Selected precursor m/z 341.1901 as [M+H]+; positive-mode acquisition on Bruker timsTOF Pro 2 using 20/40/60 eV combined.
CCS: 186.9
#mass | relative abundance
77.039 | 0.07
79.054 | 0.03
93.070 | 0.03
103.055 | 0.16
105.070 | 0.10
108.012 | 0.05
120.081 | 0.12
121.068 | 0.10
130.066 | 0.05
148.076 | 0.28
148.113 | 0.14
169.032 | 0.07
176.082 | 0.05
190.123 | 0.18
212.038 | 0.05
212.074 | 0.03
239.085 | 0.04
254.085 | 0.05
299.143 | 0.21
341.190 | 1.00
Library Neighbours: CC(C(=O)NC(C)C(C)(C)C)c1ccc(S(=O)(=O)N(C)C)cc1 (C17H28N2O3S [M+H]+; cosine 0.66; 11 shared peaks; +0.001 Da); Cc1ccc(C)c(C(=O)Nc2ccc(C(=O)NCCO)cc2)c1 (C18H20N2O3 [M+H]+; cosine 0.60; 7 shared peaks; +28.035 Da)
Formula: C17H28N2O3S
Rdbe: 5
Smiles: CC(C(=O)N(C(C)C)C(C)C)c1ccc(S(=O)(=O)N(C)C)cc1
Name: 2-[4-(dimethylsulfamoyl)phenyl]-N,N-bis(propan-2-yl)propanamide
